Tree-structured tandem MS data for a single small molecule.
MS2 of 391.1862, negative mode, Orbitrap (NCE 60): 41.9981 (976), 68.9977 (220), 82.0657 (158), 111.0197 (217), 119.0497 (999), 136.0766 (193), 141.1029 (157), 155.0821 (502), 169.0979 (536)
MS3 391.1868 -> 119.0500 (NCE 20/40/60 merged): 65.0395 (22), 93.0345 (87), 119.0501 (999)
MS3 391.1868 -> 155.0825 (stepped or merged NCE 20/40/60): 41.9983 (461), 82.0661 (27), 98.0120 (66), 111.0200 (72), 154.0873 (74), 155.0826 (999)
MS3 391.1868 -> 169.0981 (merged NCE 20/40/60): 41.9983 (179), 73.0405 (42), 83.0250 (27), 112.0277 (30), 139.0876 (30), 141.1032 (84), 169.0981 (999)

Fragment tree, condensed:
C20H27N2O6- -(C12H20N2O5)-> C8H7O-
C20H27N2O6- -(C13H16O4)-> C7H11N2O2-
C20H27N2O6- -(C12H14O4)-> C8H13N2O2-
1. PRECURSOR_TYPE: [M-H]-
2. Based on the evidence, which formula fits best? C20H28N2O6
3. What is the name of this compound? JPM-OEt
4. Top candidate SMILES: CCOC(=O)C1OC1C(=O)NC(CC(C)C)C(=O)NCCc1ccc(O)cc1
